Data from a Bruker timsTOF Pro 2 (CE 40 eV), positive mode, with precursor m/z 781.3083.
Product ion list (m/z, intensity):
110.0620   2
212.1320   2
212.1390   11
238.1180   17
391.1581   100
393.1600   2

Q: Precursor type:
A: [2M+H]+
Q: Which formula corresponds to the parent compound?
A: C19H20F2N4O3
Q: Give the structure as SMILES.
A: O=C1OC2CNCC2N1C1CCN(C(=O)c2cc3c(F)c(F)ccc3[nH]2)CC1
